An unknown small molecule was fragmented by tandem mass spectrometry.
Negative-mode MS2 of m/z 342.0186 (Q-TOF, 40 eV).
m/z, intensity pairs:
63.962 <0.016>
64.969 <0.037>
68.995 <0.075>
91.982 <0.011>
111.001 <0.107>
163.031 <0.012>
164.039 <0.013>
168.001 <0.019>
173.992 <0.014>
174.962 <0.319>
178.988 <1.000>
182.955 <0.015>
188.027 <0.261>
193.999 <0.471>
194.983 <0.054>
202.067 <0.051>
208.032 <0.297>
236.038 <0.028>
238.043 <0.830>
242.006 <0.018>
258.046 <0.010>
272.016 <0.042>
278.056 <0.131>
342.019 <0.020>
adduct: [M-H]-
formula: C12H13ClF3NO3S
smiles: O=S(=O)(NCC1CCOC1)c1ccc(Cl)cc1C(F)(F)F
